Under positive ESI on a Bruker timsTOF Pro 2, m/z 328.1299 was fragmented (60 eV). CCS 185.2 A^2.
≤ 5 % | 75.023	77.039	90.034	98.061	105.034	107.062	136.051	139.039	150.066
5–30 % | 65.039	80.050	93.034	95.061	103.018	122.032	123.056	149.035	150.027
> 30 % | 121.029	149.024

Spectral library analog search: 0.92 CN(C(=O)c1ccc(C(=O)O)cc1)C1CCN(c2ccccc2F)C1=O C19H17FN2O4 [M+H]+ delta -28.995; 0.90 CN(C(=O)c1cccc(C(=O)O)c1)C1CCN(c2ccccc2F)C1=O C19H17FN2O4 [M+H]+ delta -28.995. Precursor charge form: [M+H]+. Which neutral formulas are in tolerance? C14H18FN3O5 (-1.3 ppm), C17H17N3O4 (+2.2 ppm), C15H16F3N3O2 (+9.7 ppm); 50 CHNOPSFCl formulas within 10 ppm. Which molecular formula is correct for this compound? C17H17N3O4. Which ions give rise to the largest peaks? 149.024 C8H5O3+; 123.056 C6H7N2O+; 121.029 C7H5O2+; 107.062 C6H7N2+; 103.018 C7H3O+; 95.061 C5H7N2+; 93.034 C6H5O+; 75.023 C6H3+. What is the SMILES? CCn1cnc2c(c1=O)CCN(C(=O)c1ccc(C(=O)O)cc1)C2. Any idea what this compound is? 4-{3-ethyl-4-oxo-3H,4H,5H,6H,7H,8H-pyrido[3,4-d]pyrimidine-7-carbonyl}benzoic acid.
